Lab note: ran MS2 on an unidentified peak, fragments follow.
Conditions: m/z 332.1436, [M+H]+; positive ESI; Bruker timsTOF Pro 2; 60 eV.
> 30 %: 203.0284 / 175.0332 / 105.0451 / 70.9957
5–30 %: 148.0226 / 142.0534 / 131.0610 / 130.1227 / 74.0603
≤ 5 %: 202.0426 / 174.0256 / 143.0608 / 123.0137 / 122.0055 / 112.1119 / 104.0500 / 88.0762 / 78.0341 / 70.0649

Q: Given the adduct [M+H]+, what is the neutral mass? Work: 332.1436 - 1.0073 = 331.1363 Da.
55 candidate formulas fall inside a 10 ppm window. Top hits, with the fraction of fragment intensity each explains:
C17H21N3O2S +2.6 ppm, 98%
C14H19F2N3O4 +5.9 ppm, 69%
C10H18FN9OS +7.3 ppm, 87%
The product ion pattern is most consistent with C17H21N3O2S (mass error +2.6 ppm, RDBE 9).
Product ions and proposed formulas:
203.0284 C10H7N2OS+, loss of C7H15NO
175.0332 C9H7N2S+, loss of C8H15NO2
130.1227 C7H16NO+, loss of C10H6N2OS
88.0762 C4H10NO+, loss of C13H12N2OS
78.0341 C5H4N+, loss of C12H18N2O2S
74.0603 C3H8NO+, loss of C14H14N2OS
These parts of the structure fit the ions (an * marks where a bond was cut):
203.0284 *C(=O)Cc1csc(-c2cccnc2)n1
175.0332 *Cc1csc(-c2cccnc2)n1
130.1227 *N1CCOC(C(C)C)C1
88.0762 *C1CN(*)CCO1
We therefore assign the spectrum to CC(C)C1CN(C(=O)Cc2csc(-c3cccnc3)n2)CCO1, a compound of formula C17H21N3O2S.
Stereochemistry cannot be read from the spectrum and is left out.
